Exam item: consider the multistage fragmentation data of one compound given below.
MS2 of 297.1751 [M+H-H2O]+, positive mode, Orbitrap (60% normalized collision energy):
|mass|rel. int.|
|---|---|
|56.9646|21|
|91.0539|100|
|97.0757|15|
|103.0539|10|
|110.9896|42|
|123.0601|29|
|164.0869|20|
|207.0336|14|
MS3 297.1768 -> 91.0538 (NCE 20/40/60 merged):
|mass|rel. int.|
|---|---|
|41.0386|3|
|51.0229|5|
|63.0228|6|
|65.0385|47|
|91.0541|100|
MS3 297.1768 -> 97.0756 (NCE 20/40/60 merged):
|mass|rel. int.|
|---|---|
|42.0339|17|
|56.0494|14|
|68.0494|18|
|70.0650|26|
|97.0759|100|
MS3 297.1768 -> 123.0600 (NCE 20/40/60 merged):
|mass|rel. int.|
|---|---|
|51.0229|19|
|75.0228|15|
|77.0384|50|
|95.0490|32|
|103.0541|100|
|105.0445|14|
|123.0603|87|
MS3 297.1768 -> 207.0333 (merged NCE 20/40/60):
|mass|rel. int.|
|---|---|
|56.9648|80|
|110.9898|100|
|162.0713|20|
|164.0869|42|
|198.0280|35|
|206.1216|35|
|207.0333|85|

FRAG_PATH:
C19H22FN2+ -(C12H15FN2)-> C7H7+
C19H22FN2+ -(C14H13F)-> C5H9N2+
C19H22FN2+ -(C11H14N2)-> C8H8F+
Deduce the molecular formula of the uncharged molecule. C19H23FN2O. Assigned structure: c1ccccc1CN1CCN(CC(O)c2ccc(F)cc2)CC1.
